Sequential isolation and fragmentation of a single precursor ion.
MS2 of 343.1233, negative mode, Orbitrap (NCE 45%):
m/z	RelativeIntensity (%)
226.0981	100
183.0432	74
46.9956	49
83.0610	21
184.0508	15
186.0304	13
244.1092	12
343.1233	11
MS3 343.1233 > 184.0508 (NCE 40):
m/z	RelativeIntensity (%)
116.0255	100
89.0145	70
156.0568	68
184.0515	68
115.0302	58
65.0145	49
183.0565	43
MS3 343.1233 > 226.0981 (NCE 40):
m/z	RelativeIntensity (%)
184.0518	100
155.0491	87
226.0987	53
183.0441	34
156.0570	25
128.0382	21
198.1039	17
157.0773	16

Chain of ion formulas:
C17H19N4O2S- -(C7H13NOS)-> C10H6N3O-
C17H19N4O2S- -(C4H7NOS)-> C13H12N3O-
Question: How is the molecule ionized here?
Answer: [M-H]-
Question: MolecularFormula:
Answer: C17H20N4O2S
Question: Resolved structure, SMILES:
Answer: CSCCNC(=O)c1cc(-c2ccco2)nc2c1cnn2C(C)C
